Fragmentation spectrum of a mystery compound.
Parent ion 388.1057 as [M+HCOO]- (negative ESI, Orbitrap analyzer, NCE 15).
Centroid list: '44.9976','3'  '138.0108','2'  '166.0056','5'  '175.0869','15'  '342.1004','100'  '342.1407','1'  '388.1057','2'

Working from [M+HCOO]-: M = 388.1057 - 44.9982 = 343.1075 Da.
Of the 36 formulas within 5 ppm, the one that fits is C18H18ClN3O2 (-3.7 ppm, RDBE 11).
Main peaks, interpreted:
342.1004 C18H17ClN3O2-, loss of formic acid from the adduct (CH2O2)
175.0869 C10H11N2O-, loss of C9H8ClNO3
Annotation: CN1C(=O)CCc2cc(NC(=O)NCc3ccc(Cl)cc3)ccc21, C18H18ClN3O2
Isomers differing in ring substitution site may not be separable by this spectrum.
